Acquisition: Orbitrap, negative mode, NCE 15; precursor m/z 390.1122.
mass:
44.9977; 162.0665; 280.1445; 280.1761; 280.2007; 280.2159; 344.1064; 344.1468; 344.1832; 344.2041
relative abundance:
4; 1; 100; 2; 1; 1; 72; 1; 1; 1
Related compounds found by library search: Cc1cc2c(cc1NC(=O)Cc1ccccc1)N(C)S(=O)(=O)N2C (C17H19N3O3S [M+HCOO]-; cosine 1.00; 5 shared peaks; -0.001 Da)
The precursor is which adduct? [M+HCOO]-
Exact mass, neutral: 345.1147
Possible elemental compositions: C10H13F6N7 (+1.0 ppm), C17H19N3O3S (-2.1 ppm), C17H22ClF2NS (+3.0 ppm), C17H16F5NO (-3.5 ppm), C17H16FN3O4 (+4.4 ppm); 39 CHNOPSFCl formulas within 5 ppm
Empirical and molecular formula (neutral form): C17H19N3O3S
Structure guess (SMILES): c1ccccc1C(C)C(=O)Nc1ccc2c(c1)N(C)S(=O)(=O)N2C
